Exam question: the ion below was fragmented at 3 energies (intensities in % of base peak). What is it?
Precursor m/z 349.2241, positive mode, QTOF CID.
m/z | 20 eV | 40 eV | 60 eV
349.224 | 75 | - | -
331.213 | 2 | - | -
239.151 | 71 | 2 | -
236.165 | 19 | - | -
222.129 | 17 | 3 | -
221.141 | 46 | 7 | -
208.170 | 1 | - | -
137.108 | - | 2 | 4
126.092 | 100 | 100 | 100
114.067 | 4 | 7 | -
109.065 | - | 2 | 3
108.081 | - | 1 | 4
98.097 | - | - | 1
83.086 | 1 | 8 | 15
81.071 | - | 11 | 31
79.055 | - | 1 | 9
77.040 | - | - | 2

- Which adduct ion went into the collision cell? [M+H]+
- Main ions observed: 239.151 C11H19N4O2+; 236.165 C14H22NO2+; 221.141 C11H17N4O+; 126.092 C7H12NO+; 83.086 C6H11+; 81.071 C6H9+
- Formula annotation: C18H28N4O3
- Resolved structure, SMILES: Cc1nc(CNC(=O)C2CCC(NC(=O)CC3CCCC3)CC2)no1
